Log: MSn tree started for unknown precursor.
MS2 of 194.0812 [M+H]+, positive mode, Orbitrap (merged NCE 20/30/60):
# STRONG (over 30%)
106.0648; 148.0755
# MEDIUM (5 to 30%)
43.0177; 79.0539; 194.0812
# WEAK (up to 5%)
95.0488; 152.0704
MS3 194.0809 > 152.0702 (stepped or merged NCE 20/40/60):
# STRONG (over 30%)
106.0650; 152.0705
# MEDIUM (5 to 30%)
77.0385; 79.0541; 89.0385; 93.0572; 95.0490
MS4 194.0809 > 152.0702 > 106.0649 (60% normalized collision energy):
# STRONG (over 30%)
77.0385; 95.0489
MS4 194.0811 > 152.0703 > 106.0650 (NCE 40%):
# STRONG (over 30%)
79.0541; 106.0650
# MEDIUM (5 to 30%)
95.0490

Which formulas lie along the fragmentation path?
C10H12NO3+ -(C2H2O)-> C8H10NO2+ -(CH2O2)-> C7H8N+
C10H12NO3+ -(C2H2O)-> C8H10NO2+ -(CH2O2)-> C7H8N+
Q: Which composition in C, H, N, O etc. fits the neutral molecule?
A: C10H11NO3
Q: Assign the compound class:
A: Benzenoids > Benzene and substituted derivatives
Q: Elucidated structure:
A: CC(=O)Nc1ccc(CC(=O)O)cc1
Q: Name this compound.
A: actarit
